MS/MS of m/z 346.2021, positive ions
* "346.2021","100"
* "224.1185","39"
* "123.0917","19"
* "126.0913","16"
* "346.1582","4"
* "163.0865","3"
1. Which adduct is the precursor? [M+H]+
2. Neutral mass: 345.1953
3. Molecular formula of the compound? C21H23N5
4. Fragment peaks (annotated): 224.1185 C14H14N3+, 123.0917 C7H11N2+
5. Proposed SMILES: Cc1cccn2cc(-c3ccc(NC(C)c4cc(C)n(C)n4)cc3)nc12
6. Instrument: Orbitrap ID-X
7. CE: NCE 20
